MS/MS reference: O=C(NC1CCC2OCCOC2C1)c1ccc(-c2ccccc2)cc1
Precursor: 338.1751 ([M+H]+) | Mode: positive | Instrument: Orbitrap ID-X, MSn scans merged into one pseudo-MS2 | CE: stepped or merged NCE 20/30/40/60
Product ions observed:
m/z = 152.062; 153.070; 181.065; 151.054; 150.046; 126.046; 102.046; 165.055; 155.085; 338.175; 127.054; 78.046; 145.065; 77.039; 122.036; 121.028; 198.091; 169.065
Abundance = 999; 613; 383; 170; 131; 113; 59; 55; 49; 34; 32; 31; 29; 28; 27; 27; 25; 24
assignment = C12H8+; C12H9+; C13H9O+; C12H7+; -; -; -; C9H9O3+; C12H11+; C21H24NO3+; -; C6H6+; C10H9O+; C6H5+; C7H6O2+; C7H5O2+; C13H12NO+; -
